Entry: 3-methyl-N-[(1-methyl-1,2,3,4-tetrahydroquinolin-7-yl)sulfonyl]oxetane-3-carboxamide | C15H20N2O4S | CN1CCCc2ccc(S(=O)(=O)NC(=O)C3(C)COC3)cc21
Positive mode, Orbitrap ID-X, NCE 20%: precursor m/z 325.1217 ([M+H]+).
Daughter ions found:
146.0963 <91> (C10H12N+)
147.1041 <15> (C10H13N+)
164.1069 <100>
210.0584 <10> (C10H12NO2S+)
215.1181 <9>
227.0851 <17> (C10H15N2O2S+)
295.1113 <12> (C14H19N2O3S+)
325.1210 <33> (C15H21N2O4S+)
